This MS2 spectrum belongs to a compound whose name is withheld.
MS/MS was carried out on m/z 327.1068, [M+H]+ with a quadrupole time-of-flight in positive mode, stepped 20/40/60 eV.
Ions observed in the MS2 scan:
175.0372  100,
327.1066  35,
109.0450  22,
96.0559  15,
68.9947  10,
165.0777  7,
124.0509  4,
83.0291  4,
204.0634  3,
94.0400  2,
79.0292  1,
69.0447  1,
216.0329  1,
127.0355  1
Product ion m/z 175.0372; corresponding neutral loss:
C6H8N4O
Formula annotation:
C14H13F3N4O2
Top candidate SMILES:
CN(Cc1ccc(OC(F)(F)F)cc1)C(=O)c1nccnc1N
